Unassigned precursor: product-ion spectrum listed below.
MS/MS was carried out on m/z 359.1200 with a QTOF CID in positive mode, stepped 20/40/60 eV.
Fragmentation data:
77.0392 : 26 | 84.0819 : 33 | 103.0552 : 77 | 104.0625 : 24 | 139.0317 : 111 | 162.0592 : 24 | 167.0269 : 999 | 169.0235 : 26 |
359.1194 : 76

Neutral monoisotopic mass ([M+H]+): 359.1200 - 1.0073 = 358.1127 Da
Q: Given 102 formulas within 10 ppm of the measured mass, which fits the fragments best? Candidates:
C17H18F4N2S +0.1 ppm, 100%
C9H14F4N8O3 +0.6 ppm, 100%
C16H23ClN2O3S +2.6 ppm, 98%
Coverage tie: C16H23ClN2O3S and C17H18F4N2S. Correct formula C16H23ClN2O3S, mass error +2.6 ppm, RDBE 6.
What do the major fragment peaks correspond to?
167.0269 C7H7N2OS+, loss of C9H17ClO2
139.0317 C6H7N2S+, loss of C10H17ClO3
103.0552 C8H7+, loss of C8H17ClN2O3S
84.0819 C5H10N+, loss of C11H14ClNO3S; tetrahydropyridinium (piperidine type)
Pretty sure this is 2-chloro-N-(1-methanesulfonylpiperidin-4-yl)-N,4,5-trimethylbenzamide, C16H23ClN2O3S, SMILES Cc1cc(Cl)c(C(=O)N(C)C2CCN(S(C)(=O)=O)CC2)cc1C.
